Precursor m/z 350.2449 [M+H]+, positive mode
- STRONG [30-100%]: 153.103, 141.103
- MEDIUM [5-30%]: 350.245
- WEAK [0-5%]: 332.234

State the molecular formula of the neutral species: C19H31N3O3
Assign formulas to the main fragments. 153.103 C8H13N2O+; 141.103 C7H13N2O+
Predicted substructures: amide; alcohol; methoxy; pyrazole
Identify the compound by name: 3-cyclohexyl-N-[(3-ethyl-5-methoxy-1-methyl-1H-pyrazol-4-yl)methyl]-3-hydroxycyclobutane-1-carboxamide
Inferred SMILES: CCc1nn(C)c(OC)c1CNC(=O)C1CC(O)(C2CCCCC2)C1
Instrument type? Bruker timsTOF Pro 2
Which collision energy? 20 eV
CCS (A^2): 191.7
